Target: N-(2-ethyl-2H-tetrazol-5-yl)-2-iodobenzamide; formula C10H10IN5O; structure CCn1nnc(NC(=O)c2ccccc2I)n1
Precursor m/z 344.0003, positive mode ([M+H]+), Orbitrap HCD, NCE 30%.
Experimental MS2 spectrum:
DOMINANT [over 30%]	230.9301 [C7H4IO+]
INTERMEDIATE [5 to 30%]	344.0003 [C10H11IN5O+], 325.9898 [C10H9IN5+], 241.9462, 297.9838, 214.9353 [C7H4I+]
MINOR [up to 5%]	140.0564 [C4H6N5O+], 112.0251 [C2H2N5O+], 105.0331 [C7H5O+], 216.0880 [C10H10N5O+], 315.9693 [C8H7IN5O+]
